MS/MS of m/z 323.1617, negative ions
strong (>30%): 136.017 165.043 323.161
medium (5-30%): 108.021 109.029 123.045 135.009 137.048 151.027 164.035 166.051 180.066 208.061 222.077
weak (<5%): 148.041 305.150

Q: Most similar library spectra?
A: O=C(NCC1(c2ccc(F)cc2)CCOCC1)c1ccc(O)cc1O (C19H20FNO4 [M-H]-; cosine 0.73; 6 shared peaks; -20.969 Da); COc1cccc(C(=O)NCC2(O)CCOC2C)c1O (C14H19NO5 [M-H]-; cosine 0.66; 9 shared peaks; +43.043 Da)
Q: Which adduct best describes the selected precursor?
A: [M-H]-
Q: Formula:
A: C16H24N2O5
Q: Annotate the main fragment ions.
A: 166.051 C8H8NO3-; 165.043 C8H7NO3-; 136.017 C7H4O3-
Q: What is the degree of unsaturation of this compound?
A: 6
Q: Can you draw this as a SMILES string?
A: COc1ccc(C(=O)NCC(C)(O)CN2CCOCC2)c(O)c1
Q: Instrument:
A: Bruker timsTOF Pro 2
Q: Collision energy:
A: 40 eV
Q: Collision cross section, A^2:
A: 179.7
